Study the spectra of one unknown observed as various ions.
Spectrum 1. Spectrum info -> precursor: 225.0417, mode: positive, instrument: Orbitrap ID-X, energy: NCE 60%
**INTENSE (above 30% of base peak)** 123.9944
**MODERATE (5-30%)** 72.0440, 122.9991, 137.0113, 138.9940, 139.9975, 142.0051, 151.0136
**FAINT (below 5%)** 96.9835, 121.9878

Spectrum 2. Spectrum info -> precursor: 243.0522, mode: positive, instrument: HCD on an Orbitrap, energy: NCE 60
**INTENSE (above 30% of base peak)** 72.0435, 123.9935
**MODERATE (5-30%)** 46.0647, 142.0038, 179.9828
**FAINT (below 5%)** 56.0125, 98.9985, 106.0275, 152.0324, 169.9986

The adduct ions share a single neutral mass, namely 242.0450 from 225.0417 as [M+H-H2O]+, 242.0449 from 243.0522 as [M+H]+.
Which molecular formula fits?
C10H11ClN2O3
Annotate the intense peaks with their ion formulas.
from the [M+H]+ precursor, 123.9935 C6H3ClN+, 72.0435 C3H6NO+, 46.0647 C2H8N+
Structure, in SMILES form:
CN(C)C(=O)Nc1ccc(Cl)c(C(=O)O)c1
Identified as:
2-chloro-5-[(dimethylcarbamoyl)amino]benzoic acid
